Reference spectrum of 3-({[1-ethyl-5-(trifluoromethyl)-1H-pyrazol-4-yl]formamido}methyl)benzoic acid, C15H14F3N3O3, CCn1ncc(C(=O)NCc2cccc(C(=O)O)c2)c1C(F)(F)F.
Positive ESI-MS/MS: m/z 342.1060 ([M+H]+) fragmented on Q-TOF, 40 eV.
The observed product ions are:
- tall: 135.044
- medium: 137.040; 191.043
- short: 107.049; 163.012; 77.039; 79.054; 89.039
Collision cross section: 176.5
